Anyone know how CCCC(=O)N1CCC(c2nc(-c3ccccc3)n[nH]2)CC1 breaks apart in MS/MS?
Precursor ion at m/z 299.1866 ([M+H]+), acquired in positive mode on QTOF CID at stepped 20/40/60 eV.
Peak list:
m/z = 82.0654 104.0501 146.0719 158.0714 172.0875 184.0875 186.1032 200.1185 212.1188 227.1297 229.1451 299.1870
height = 8 10 12 3 16 7 10 6 19 31 100 72
annotation = [C5H8N+] [C7H6N+] [C8H8N3+] [C9H8N3+] [C10H10N3+] [C11H10N3+] [C11H12N3+] [C12H14N3+] [C13H14N3+] [C13H15N4+] [C13H17N4+] [C17H23N4O+]
CCS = 170.2
